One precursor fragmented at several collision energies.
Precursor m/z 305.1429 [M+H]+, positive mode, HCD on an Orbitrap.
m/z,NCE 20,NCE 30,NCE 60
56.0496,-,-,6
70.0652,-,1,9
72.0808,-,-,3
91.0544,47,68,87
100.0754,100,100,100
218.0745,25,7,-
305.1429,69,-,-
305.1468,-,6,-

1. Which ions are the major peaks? 218.0745 C11H12N3S+; 100.0754 C5H10NO+; 91.0544 C7H7+
2. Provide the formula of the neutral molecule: C15H20N4OS
3. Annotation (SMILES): Cn1c(CN2CCOCC2)nnc1SCc1ccccc1
